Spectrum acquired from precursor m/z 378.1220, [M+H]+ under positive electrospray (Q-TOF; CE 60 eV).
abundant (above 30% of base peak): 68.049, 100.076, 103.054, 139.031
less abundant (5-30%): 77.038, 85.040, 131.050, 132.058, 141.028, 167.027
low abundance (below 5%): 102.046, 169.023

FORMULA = C18H20ClN3O4
GROUPS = amide; methoxy; benzene ring; pyrrolidine; aryl chloride
SMILES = COC1CC(c2nnc(C)o2)N(C(=O)C2COc3ccc(Cl)cc3C2)C1
